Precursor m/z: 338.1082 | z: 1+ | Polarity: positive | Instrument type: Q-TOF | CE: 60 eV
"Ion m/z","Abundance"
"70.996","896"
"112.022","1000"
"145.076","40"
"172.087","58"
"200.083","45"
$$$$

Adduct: [M+H]+
Formula: C17H15N5OS
Smiles: Cc1nc(Cn2cnc3c(cnn3-c3ccccc3C)c2=O)cs1
